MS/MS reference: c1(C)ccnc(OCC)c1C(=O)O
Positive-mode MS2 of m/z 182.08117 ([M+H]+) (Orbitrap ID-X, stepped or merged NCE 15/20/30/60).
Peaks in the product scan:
(53.03837 55.5)|(80.04917 62.0) C5H6N+|(96.04413 4.0) C5H6NO+|(126.05474 2.1) C6H8NO2+|(136.03906 84.0) C7H6NO2+|(154.04962 100.0) C7H8NO3+|(182.08112 21.8) C9H12NO3+
